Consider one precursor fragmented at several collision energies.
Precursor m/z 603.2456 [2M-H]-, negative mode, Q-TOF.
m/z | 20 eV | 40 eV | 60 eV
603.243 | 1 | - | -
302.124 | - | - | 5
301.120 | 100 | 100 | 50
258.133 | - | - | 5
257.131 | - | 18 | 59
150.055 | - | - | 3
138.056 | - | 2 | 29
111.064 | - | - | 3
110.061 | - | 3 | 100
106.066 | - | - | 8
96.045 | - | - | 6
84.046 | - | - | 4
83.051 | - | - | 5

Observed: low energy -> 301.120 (C16H17N2O4-) base peak; high energy -> 110.061 (C6H8NO-) base peak.
What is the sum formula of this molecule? C16H18N2O4
What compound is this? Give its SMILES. Cc1ccc(N2CCC(NC(=O)C3CC3C(=O)O)C2=O)cc1
